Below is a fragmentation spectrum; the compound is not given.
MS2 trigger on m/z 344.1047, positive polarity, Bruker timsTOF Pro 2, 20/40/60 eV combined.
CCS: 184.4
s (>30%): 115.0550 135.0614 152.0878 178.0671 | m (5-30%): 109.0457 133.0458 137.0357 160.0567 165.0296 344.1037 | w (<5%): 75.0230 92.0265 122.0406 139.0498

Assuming [M+H]+, subtracting the adduct gives 344.1047 - 1.0073 = 343.0974 Da for the neutral.
Note: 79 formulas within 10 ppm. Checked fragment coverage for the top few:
C10H14FN9O2S -0.3 ppm, 100%
C14H15F2N3O5 -1.6 ppm, 99%
C17H14FN3O4 +1.7 ppm, 99%
C12H15ClFN7O2 +4.2 ppm, 100%
C11H15FN7O3P +4.7 ppm, 100%
While C17H14FN3O4 and C10H14FN9O2S explain an equal share of the peaks, the assignment goes to C17H14FN3O4 (+1.7 ppm, RDBE 12).
Breaking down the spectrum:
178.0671 C10H9FNO+, loss of C7H6N2O3
165.0296 C7H5N2O3+, loss of C10H10FNO
160.0567 C10H7FN+, loss of C7H8N2O4
152.0878 C9H11FN+, loss of C8H4N2O4
139.0498 C6H7N2O2+, loss of C11H8FNO2
135.0614 C9H8F+, loss of C8H7N3O4
133.0458 C9H6F+, loss of C8H9N3O4
122.0406 C7H5FN+, loss of C10H10N2O4
109.0457 C7H6F+, loss of C10H9N3O4; fluorobenzyl
The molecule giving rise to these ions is c1([N+](=O)[O-])cccc(NC(=O)C(=O)NC2(c3cccc(F)c3)CC2)c1 (C17H14FN3O4).
